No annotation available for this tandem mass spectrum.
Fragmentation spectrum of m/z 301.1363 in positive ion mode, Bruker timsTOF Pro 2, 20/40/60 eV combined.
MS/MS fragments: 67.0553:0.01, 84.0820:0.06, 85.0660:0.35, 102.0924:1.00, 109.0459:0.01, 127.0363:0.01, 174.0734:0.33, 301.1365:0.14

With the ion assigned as [M+H]+, the free molecule has mass 301.1363 - 1.0073 = 300.1290.
10 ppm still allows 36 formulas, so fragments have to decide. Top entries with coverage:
C9H16N8O4 -1.4 ppm, 99%
C14H18F2N2O3 +1.6 ppm, 100%
C11H19F3N2O4 -2.2 ppm, 100%
C12H17F5N2O +9.7 ppm, 100%
Spectrum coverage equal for C14H18F2N2O3 and C11H19F3N2O4. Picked C14H18F2N2O3, +1.6 ppm, RDBE 6.
Fragments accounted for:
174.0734 C8H10F2NO+, loss of C6H9NO2
102.0924 C5H12NO+, loss of C9H7F2NO2
85.0660 C5H9O+, loss of C9H10F2N2O2
84.0820 C5H10N+, loss of C9H9F2NO3
Which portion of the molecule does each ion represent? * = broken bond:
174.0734 *NCCOc1ccc(F)cc1F
102.0924 *NCC1CCCO1
85.0660 *CC1CCCO1
Formula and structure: C14H18F2N2O3; O=C(NCCOc1ccc(F)cc1F)NCC1CCCO1
Isomers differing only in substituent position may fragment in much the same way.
